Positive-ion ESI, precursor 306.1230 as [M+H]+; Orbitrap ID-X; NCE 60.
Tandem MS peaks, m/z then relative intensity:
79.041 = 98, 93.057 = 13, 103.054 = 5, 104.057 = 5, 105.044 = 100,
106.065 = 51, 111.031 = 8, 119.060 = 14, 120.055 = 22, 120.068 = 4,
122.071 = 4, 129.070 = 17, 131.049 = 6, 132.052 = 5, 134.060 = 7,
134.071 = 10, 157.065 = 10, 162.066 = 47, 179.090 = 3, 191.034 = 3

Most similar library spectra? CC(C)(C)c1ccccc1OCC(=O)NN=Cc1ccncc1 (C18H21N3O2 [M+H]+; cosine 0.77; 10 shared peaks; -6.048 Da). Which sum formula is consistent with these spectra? C18H15N3O2. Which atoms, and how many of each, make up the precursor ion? C18H16N3O2+. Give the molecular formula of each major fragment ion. 162.066 C8H8N3O+, 157.065 C11H9O+, 134.071 C7H8N3+, 129.070 C10H9+, 122.071 C6H8N3+, 120.055 C6H6N3+, 105.044 C6H5N2+, 79.041 C5H5N+. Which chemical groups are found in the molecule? amide, benzene ring, pyridine. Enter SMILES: c12ccccc1c(OCC(=O)NN=Cc1cccnc1)ccc2.
